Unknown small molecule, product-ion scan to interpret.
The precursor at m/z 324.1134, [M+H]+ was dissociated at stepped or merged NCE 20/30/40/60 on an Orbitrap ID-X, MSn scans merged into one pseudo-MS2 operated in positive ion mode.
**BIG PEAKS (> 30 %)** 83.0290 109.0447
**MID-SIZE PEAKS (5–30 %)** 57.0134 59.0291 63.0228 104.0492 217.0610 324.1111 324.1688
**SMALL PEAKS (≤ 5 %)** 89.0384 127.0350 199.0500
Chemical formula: C18H14FN3O2. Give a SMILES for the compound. O=C(NCc1ccc(F)cc1)c1cnc(-c2ccccc2)[nH]c1=O.
